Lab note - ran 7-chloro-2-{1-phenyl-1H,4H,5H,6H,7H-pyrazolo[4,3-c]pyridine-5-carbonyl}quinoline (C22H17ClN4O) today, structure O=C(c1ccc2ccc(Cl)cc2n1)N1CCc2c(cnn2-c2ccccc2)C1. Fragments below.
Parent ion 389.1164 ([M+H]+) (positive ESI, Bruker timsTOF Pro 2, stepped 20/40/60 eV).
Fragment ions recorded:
ProductMz,Abundance,label
389.1167,100,C22H18ClN4O+
226.0983,4,C13H12N3O+
219.0325,8,C11H8ClN2O+
183.0924,94,C12H11N2+
182.0846,18,C12H10N2+
181.0772,7,
171.0927,6,
168.0698,9,
167.0728,7,C12H9N+
166.0659,7,C12H8N+
162.0112,43,C9H5ClN+
156.0792,11,
129.0705,4,
